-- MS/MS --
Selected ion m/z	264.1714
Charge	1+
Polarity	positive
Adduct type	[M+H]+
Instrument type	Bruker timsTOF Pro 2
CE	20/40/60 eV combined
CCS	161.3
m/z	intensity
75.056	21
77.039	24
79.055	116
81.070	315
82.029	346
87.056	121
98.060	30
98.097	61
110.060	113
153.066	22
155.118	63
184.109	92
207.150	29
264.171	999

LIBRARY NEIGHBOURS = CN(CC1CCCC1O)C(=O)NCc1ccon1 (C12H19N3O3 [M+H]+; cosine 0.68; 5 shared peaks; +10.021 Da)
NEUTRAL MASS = 263.1634
CANDIDATE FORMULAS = C14H21N3O2 (+2.8 ppm), C13H26ClNO2 (-4.1 ppm), C11H25N3O2S (-10.0 ppm); 8 CHNOPSFCl formulas within 10 ppm
FORMULA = C14H21N3O2
PRECURSOR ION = C14H22N3O2+
GROUPS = urea
NAME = 3-{bicyclo[3.1.0]hexan-3-yl}-1-[(3-ethyl-1,2-oxazol-4-yl)methyl]-1-methylurea
SMILES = CCc1nocc1CN(C)C(=O)NC1CC2CC2C1
